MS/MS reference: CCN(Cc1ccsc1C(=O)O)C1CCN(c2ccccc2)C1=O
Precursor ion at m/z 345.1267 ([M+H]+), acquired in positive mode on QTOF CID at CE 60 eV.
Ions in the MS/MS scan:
LARGE | 85.011 [C4H5S+]; 106.066 [C7H8N+]; 141.001 [C6H5O2S+]
MEDIUM | 72.081 [C4H10N+]; 77.039 [C6H5+]; 97.011 [C5H5S+]; 113.006 [C5H5OS+]; 125.006 [C6H5OS+]; 138.986 [C6H3O2S+]; 142.997; 160.076 [C10H10NO+]
